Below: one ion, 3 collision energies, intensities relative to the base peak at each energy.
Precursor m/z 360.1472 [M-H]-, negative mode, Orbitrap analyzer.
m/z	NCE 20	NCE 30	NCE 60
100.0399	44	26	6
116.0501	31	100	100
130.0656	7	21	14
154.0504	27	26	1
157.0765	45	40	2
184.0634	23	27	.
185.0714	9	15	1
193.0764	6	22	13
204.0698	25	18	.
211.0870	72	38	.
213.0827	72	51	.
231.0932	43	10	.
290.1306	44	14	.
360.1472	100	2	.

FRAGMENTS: 290.1306 C15H17FN3O2-; 157.0765 C10H9N2-; 154.0504 C7H8NO3-; 100.0399 C4H6NO2-
FORMULA: C17H20FN5O3
SMILES: CC(=O)N1CC(O)CC1C(=O)Nc1nnn(Cc2ccccc2F)c1C
